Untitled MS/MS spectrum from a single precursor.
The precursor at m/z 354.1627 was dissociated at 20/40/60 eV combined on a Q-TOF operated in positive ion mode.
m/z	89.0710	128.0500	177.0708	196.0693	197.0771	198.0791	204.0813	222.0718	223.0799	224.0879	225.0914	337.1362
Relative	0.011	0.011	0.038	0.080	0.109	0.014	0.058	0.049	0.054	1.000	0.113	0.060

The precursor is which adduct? [M+H]+. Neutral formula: C20H20FN3O2. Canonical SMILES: NC(=O)CCNC(=O)CCc1c(-c2ccccc2)[nH]c2ccc(F)cc12.
